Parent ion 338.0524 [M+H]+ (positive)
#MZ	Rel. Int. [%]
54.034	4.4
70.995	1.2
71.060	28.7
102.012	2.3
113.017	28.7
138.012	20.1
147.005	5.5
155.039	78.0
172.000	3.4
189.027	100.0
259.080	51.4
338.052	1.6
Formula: C8H15N7O2S3
Precursor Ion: C8H16N7O2S3+
Fragments: 259.080 C8H15N6S2+; 189.027 C5H9N4S2+; 155.039 C5H7N4S+
Class: Azoles / Thiazoles
Groups: sulfonamide; guanidine; thioether; thiazole
Name: famotidine
Smiles: NC(N)=Nc1nc(CSCCC(N)=NS(N)(=O)=O)cs1
Instrument: Orbitrap ID-X
Collision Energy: NCE 15/20/60 merged
